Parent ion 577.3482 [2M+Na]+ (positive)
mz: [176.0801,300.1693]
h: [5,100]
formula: C15H23N3O2
fragments: 300.1693 C15H23N3NaO2+; 176.0801 C7H11N3NaO+
smiles: CC(C)n1ccc(C(=O)NC2(C3CC3)CCOCC2)n1
name: N-(4-cyclopropyloxan-4-yl)-1-(propan-2-yl)-1H-pyrazole-3-carboxamide
instrument: Bruker timsTOF Pro 2
collision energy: 20/40/60 eV combined
ccs: 244.0
